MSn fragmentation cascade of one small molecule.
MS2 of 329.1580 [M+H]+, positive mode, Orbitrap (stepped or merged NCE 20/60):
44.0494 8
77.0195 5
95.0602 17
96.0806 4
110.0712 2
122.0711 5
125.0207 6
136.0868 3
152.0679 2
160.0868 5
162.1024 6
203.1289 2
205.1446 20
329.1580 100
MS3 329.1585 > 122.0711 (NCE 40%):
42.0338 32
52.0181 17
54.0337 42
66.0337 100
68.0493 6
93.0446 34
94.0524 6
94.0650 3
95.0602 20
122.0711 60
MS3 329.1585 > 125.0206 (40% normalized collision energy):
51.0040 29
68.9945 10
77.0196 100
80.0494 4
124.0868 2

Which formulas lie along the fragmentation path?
C15H20F3N4O+ -(C9H12F3NO)-> C6H8N3+
C15H20F3N4O+ -(C11H16N4)-> C4H4F3O+
formula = C15H19F3N4O
smiles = Cc1cc(N2CC3CN(C(=O)CCC(F)(F)F)CC3C2)ncn1
